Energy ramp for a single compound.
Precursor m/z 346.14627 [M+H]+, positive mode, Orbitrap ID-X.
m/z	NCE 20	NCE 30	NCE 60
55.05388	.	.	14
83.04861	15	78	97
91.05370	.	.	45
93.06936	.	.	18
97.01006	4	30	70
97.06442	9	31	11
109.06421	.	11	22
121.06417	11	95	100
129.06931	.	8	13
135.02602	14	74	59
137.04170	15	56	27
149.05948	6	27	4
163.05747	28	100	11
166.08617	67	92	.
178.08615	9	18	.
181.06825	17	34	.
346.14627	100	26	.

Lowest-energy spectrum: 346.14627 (C19H24NO3S+) on top. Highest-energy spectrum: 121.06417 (C8H9O+) on top.
formula	C19H23NO3S
smiles	Cc1ccccc1OCC(=O)NCC1(c2ccsc2)CCOCC1
